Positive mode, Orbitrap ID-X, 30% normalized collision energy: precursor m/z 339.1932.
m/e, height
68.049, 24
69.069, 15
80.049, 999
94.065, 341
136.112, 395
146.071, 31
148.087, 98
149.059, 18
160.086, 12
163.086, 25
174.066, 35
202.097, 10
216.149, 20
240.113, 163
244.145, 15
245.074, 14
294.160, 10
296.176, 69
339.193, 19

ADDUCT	[M+H]+
CANDIDATE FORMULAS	C10H24ClFN10 (+0.4 ppm), C18H22N6O (+1.2 ppm), C17H26F4O2 (-2.9 ppm); 19 CHNOPSFCl formulas within 5 ppm
FORMULA	C18H22N6O
RDBE	11
SMILES	n1nnn(-c2cccc(NC(=O)C(CC(C)C)n3cccc3)c2)c1C
